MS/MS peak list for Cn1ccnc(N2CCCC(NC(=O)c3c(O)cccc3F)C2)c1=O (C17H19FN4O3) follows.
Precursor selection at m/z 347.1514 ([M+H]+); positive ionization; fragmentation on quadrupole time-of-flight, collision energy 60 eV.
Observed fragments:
80.0493 [148], 83.0292 [160], 83.0603 [144], 84.0808 [115], 95.0605 [108], 109.0400 [153], 111.0559 [294], 123.0560 [78], 125.0591 [71], 126.0665 [164], 136.0871 [96], 137.0713 [80], 138.0667 [590], 139.0195 [707], 148.0594 [133], 149.0619 [101], 150.0665 [228], 163.0833 [142], 164.0826 [1000], 192.1137 [332]
CCS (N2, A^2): 177.0
